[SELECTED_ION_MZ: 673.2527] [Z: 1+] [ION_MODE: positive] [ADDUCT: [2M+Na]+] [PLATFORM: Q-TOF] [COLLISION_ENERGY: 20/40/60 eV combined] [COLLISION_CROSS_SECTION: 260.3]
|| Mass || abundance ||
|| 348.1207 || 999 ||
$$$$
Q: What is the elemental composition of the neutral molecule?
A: C19H19NO4
Q: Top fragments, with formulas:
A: 348.1207 C19H19NNaO4+
